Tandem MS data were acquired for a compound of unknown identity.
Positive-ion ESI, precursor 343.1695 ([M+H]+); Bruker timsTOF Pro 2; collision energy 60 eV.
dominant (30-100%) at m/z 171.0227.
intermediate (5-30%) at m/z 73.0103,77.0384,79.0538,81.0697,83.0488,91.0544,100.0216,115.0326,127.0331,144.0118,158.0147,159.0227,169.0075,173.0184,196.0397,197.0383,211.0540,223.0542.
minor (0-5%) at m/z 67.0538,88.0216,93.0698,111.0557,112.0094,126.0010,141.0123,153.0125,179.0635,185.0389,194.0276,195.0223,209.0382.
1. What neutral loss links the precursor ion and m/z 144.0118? C11H21NO2
2. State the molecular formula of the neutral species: C16H26N2O4S
3. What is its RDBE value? 5
4. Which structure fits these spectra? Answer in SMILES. Cc1nc(NCC(O)C2CCOCC2)sc1C(=O)OC(C)(C)C
